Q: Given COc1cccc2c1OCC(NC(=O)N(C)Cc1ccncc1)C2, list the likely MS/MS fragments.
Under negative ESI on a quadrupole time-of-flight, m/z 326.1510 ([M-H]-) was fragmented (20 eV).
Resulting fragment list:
108.0227 32
122.0380 34
123.0433 23
134.0350 54
149.0596 154
164.0824 999
190.0991 160
204.0675 471
283.1490 43
324.1357 20
326.1512 757
Collision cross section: 184.4
